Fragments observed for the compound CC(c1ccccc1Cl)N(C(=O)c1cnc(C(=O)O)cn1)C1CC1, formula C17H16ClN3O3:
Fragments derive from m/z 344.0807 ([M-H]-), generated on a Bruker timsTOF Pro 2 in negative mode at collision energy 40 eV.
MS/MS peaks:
Medium (5-30%): [119.0253, 94.0299, 120.0214, 160.0512, 65.0166, 65.9991, 146.0360, 65.0144, 78.0234, 134.0491]
Tall (>30%): [161.0588, 133.0286]
CCS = 188.4
